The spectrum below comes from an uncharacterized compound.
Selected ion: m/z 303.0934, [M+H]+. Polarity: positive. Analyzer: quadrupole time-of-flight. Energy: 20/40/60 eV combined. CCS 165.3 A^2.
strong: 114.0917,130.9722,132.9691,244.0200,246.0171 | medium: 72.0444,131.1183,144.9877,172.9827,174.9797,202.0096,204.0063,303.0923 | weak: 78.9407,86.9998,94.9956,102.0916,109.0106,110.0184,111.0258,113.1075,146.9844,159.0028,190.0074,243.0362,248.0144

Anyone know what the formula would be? C13H19ClN2O2S. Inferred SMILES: CC(C)NC(=O)CCNC(=O)CCc1cc(Cl)cs1.
